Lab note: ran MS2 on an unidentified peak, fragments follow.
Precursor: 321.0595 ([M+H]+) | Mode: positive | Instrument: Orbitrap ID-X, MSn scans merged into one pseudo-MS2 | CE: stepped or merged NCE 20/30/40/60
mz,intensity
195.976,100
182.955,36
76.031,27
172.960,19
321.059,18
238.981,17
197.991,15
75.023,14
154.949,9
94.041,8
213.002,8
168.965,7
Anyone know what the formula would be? C15H17BrN2O. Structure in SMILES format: CC(=NNC(=O)C1CC12CCC2)c1ccc(Br)cc1.
